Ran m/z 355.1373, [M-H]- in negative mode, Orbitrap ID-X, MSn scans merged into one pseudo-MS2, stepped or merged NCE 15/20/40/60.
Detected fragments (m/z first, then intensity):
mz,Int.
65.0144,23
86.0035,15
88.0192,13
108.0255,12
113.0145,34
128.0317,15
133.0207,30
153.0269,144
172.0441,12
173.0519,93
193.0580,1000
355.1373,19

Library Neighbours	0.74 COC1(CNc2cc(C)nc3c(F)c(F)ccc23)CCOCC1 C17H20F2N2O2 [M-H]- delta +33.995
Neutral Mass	356.1449
Candidate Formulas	C19H18F2N4O (-0.8 ppm), C16H27F3OS2 (-2.7 ppm), C14H16N10O2 (-3.4 ppm), C12H15F3N10 (+3.5 ppm); 37 CHNOPSFCl formulas within 5 ppm
Formula	C19H18F2N4O
Fragments	193.0580 C10H7F2N2-, 173.0519 C10H6FN2-, 113.0145 C7HN2-
Class	Haloquinolines
Smiles	Cc1cc(NC(=O)Nc2ccc(N(C)C)cc2)c2cc(F)cc(F)c2n1
